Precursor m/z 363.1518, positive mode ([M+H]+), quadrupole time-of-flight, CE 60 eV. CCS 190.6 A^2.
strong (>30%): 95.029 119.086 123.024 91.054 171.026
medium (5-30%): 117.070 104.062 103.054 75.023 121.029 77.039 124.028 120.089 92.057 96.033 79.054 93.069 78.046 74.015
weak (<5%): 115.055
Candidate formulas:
C19H20F2N2O3 (+0.9 ppm), C14H21ClF2N6O (+3.3 ppm), C10H28ClN6O2PS (+6.8 ppm); 89 CHNOPSFCl formulas within 10 ppm
Anyone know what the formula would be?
C19H20F2N2O3
Fragment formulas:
123.024 C7H4FO+, 119.086 C9H11+, 95.029 C6H4F+
2D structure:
CCc1ccc(CNC(=O)CNC(=O)c2ccccc2OC(F)F)cc1
